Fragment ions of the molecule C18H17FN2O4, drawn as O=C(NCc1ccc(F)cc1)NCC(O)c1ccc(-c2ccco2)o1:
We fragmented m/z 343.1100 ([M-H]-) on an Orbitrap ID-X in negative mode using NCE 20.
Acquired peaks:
41.998:24[CNO-] 84.009:100[C3H2NO2-] 167.062:88[C8H8FN2O-] 175.040:68[C10H7O3-] 190.051:23[C10H8NO3-] 209.073:96[C10H10FN2O2-] 218.046:56[C11H8NO4-]
